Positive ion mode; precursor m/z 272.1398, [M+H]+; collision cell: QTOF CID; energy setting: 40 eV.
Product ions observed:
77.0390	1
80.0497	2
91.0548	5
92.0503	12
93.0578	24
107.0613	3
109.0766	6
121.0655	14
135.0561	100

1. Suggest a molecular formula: C15H17N3O2
2. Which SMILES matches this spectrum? COc1cccc(CNC(=O)NCc2cccnc2)c1
